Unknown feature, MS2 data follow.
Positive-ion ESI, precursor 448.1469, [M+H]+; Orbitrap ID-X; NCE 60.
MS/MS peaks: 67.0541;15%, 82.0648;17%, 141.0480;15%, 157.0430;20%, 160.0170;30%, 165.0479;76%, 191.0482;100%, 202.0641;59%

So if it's [M+H]+, the molecule itself is 448.1469 - 1.0073 = 447.1396 Da.
Neutral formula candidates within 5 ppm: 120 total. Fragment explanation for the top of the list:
C16H21F3N7O3P +0.1 ppm, 100%
C17H21ClF3N7O2 -0.2 ppm, 100%
C20H25N5O3S2 -0.6 ppm, 100%
C14H24F3N5O6S -0.7 ppm, 100%
Candidate C20H25N5O3S2 preferred (-0.6 ppm, RDBE 11); candidates such as C16H21F3N7O3P achieve the same coverage only with more heteroatom kinds.
Identify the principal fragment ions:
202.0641 C7H12N3O2S+, loss of C13H14N2OS
191.0482 C6H11N2O3S+, loss of C14H15N3S
165.0479 C8H9N2S+, loss of C12H17N3O3S
160.0170 C4H6N3O2S+, loss of C16H20N2OS
157.0430 C6H9N2OS+, loss of C14H17N3O2S
82.0648 C5H8N+, loss of C15H18N4O3S2
67.0541 C5H7+, loss of C15H19N5O3S2
Observed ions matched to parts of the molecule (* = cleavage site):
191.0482 *NC(=O)C1CCN(S(*)(=O)=O)CC1
165.0479 *Nc1nc2ccc(C)cc2s1
82.0648 *C1CCN(*)CC1
It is N-(6-METHYL-1,3-BENZOTHIAZOL-2-YL)-1-{[1-(PROPAN-2-YL)-1H-IMIDAZOL-4-YL]SULFONYL}PIPERIDINE-4-CARBOXAMIDE, C20H25N5O3S2; SMILES string Cc1ccc2nc(NC(=O)C3CCN(S(=O)(=O)c4cn(C(C)C)cn4)CC3)sc2c1.
